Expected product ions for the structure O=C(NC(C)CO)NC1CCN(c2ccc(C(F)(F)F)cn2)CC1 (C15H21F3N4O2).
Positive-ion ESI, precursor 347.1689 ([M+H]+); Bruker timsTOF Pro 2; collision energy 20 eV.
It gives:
Product m/z    abundance
=============================
76.076         255
175.048        37
229.095        188
246.122        208
272.101        1000
347.170        263
CCS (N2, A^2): 179.3
